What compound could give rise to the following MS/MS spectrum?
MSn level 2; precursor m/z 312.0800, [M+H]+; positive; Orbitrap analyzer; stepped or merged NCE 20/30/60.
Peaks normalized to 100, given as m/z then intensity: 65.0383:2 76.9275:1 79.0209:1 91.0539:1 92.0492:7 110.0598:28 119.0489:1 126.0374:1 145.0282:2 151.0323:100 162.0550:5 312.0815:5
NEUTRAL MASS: 311.0728
PRECURSOR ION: C16H14N3O2S+
FORMULA: C16H13N3O2S
SMILES: c1(C(=O)NC(=S)Nc2cccc(C)n2)cc2ccccc2o1
